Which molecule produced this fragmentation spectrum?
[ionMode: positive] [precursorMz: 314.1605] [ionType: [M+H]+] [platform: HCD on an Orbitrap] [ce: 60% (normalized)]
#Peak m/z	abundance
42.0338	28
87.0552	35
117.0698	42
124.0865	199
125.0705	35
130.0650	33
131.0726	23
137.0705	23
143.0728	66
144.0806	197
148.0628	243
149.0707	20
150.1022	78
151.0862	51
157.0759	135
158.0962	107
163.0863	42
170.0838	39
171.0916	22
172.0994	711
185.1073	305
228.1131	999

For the [M+H]+ case the neutral comes to 314.1605 - 1.0073 = 313.1532 Da.
12 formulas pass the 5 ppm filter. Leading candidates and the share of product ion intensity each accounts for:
C11H20ClN9 +0.7 ppm, 72%
C11H19F4N5O +2.1 ppm, 77%
C16H19N5O2 -2.1 ppm, 100%
C8H21ClFN9O -3.0 ppm, 51%
C9H24FN7S2 +4.3 ppm, 10%
The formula C16H19N5O2 best accounts for the observed fragments, at -2.1 ppm and RDBE 10.
Major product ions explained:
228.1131 C13H14N3O+, loss of C3H6N2O
185.1073 C12H13N2+, loss of C4H7N3O2
172.0994 C11H12N2+, loss of C5H8N3O2
163.0863 C9H11N2O+, loss of C7H9N3O
157.0759 C10H9N2+, loss of C6H11N3O2
Solution: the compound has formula C16H19N5O2 and SMILES Cn1nccc1-c1ccc(CCNC(=O)N2CCNC2=O)cc1.
